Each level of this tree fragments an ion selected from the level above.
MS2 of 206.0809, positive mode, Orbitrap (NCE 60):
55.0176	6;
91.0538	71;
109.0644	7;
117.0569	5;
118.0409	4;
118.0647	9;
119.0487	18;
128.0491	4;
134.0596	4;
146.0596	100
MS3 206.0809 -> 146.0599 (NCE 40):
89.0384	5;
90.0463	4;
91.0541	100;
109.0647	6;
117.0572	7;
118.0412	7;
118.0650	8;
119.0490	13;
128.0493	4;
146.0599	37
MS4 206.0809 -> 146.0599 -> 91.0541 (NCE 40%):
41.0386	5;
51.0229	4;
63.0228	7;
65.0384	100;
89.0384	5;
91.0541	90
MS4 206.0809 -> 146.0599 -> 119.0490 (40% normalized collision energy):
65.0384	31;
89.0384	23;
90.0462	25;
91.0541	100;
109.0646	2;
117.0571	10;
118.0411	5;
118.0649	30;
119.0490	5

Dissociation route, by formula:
C11H12NO3+ -(C2H4O2)-> C9H8NO+ -(C2HNO)-> C7H7+
C11H12NO3+ -(C2H4O2)-> C9H8NO+ -(CHN)-> C8H7O+
1. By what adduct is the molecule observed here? [M+H]+
2. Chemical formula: C11H11NO3
3. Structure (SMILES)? O=C(O)CCN1Cc2ccccc2C1=O
